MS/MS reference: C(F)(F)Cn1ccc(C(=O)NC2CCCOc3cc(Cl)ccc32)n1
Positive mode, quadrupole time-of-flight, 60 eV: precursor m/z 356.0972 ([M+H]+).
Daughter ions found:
LARGE, 30-100%	159.0371 125.0156 146.0733 145.0656 141.0106 [C7H6ClO+]
MEDIUM, 5-30%	131.0499 117.0701 [C9H9+] 115.0547 [C9H7+] 139.0307 [C8H8Cl+] 127.0546 [C10H7+] 181.0422
SMALL, 0-5%	153.0471 128.0622 [C5H7FN3+] 95.0246 91.0544 [C7H7+] 77.0386 [C6H5+]
